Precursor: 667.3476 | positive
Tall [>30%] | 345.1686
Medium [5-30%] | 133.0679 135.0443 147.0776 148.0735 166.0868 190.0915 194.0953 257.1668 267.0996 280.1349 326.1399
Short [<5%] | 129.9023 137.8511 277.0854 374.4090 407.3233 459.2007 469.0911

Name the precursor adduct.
[2M+Na]+
Exact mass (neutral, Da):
322.1794
Empirical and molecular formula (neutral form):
C19H22N4O
Give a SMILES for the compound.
Cc1c(CNC(=O)NC(C)c2ccc3ccccc3c2)cnn1C
Which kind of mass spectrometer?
Bruker timsTOF Pro 2
Which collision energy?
60 eV
Collision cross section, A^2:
248.1
